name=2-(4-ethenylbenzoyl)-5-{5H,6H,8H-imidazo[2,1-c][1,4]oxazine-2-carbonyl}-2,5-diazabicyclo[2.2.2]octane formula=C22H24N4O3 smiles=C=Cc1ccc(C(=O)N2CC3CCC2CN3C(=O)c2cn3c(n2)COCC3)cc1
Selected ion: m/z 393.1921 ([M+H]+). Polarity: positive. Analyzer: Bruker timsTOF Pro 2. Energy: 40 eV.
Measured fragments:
[103.055,10] = C8H7+
[107.025,5] = C5H3N2O+
[131.050,63] = C9H7O+
[151.051,100] = C7H7N2O2+
[169.062,4]
[245.140,4] = C13H17N4O+
[393.192,4] = C22H25N4O3+
CCS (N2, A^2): 197.6
